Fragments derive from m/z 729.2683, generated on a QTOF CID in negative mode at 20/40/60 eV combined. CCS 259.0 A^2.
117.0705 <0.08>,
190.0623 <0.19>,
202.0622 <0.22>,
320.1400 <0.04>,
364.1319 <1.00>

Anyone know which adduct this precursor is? [2M-H]-. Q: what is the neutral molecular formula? C20H19N3O4. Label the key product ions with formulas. 364.1319 C20H18N3O4-, 202.0622 C10H8N3O2-, 190.0623 C9H8N3O2-. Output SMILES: Cn1c(=O)[nH]c2ccc(C(=O)N3CC(C(=O)O)C(c4ccccc4)C3)cc21.
